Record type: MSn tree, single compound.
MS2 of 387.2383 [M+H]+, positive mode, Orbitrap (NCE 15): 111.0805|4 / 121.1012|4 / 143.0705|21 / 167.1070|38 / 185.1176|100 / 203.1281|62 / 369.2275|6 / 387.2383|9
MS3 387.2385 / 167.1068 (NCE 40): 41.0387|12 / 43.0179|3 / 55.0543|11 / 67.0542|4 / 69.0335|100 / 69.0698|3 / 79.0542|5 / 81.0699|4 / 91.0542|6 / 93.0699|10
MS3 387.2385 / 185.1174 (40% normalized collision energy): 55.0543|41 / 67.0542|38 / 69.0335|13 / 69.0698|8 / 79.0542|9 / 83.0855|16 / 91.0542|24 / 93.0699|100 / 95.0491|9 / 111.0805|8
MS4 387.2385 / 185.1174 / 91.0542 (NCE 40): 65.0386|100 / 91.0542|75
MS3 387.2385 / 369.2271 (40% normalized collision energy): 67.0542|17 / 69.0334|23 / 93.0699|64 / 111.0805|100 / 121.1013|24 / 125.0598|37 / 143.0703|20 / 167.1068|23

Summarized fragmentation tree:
C20H35O7+, minus C10H20O5 gives C10H15O2+
C20H35O7+, minus C10H18O4 gives C10H17O3+, minus C3H10O3 gives C7H7+
C20H35O7+, minus H2O gives C20H33O6+
Q: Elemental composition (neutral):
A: C20H34O7
Q: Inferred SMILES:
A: CC(O)CC1CCC(C(C)C(=O)OC(C)CC2CCC(C(C)C(=O)O)O2)O1
